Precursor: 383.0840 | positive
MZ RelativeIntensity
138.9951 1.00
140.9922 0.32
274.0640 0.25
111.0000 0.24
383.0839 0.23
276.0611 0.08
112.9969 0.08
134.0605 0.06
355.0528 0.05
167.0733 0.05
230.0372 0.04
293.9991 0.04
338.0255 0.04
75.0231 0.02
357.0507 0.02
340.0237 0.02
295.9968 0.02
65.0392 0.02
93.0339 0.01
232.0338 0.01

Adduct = [M+H]+
Formula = C17H19ClN2O4S
Precursor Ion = C17H20ClN2O4S+
Neutral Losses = C2H4 (ethylene) to 355.0528
Groups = amide; sulfonamide; benzene ring; aryl chloride
Smiles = CCOc1ccc(NC(=O)c2ccccc2Cl)cc1S(=O)(=O)N(C)C
Instrument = Bruker timsTOF Pro 2
Collision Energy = stepped 20/40/60 eV
Ccs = 189.0
